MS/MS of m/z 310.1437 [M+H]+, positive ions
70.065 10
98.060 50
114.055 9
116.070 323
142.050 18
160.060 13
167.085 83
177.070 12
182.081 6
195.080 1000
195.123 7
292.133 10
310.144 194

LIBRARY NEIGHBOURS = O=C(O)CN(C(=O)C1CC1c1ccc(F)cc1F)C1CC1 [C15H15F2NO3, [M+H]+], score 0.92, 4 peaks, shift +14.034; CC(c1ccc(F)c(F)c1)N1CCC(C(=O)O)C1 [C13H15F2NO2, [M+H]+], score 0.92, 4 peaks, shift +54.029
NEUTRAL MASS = 309.1365
CANDIDATE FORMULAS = C19H19NO3 (-0.2 ppm), C13H25Cl2N3O (-3.4 ppm), C14H28ClNS2 (+4.1 ppm); 18 CHNOPSFCl formulas within 5 ppm
FORMULA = C19H19NO3
SMILES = O=C(O)C1CCN(C(=O)C2CC2c2ccc3ccccc3c2)C1
INSTRUMENT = Orbitrap ID-X
COLLISION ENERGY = NCE 20%
